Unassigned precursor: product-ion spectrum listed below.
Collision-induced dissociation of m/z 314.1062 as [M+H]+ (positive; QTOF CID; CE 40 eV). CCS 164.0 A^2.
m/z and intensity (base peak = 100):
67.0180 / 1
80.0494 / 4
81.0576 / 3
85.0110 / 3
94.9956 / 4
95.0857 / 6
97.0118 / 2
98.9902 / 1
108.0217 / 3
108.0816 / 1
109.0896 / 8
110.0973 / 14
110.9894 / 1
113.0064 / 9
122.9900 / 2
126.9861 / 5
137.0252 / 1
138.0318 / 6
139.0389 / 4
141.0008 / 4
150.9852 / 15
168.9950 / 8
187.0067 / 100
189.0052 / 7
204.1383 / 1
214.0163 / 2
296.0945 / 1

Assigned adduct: [M+H]+. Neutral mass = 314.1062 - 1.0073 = 313.0989 Da.
10 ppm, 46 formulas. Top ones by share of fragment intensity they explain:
C14H19NO5S +1.7 ppm, 96%
C12H21F2NO2S2 +2.4 ppm, 83%
C9H20ClN5O3S +4.4 ppm, 90%
C8H20N5O4PS +5.0 ppm, 96%
C11H17F2NO7 +5.2 ppm, 88%
Equal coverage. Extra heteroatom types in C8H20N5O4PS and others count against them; C14H19NO5S stands (+1.7 ppm, RDBE 6).
Explaining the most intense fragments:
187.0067 C7H7O4S+, loss of C7H13NO
168.9950 C7H5O3S+, loss of C7H15NO2
139.0389 C7H7O3+, loss of C7H13NO2S
126.9861 C5H3O2S+, loss of C9H17NO3
113.0064 C5H5OS+, loss of C9H15NO4
110.0973 C7H12N+, loss of C7H8O5S
109.0896 C7H11N+, loss of C7H9O5S
95.0857 C7H11+, loss of C7H9NO5S
80.0494 C5H6N+, loss of C9H14O5S
Candidate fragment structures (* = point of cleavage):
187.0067 *C(=O)c1c(C)oc(C)c1S(*)(=O)=O
139.0389 *c1c(C)oc(C)c1C(=O)O
110.0973 *N1CC2CCCC2C1
109.0896 *N1CC2CCCC2C1
Compound: Cc1oc(C)c(S(=O)(=O)N2CC3CCCC3C2)c1C(=O)O; Formula: C14H19NO5S
The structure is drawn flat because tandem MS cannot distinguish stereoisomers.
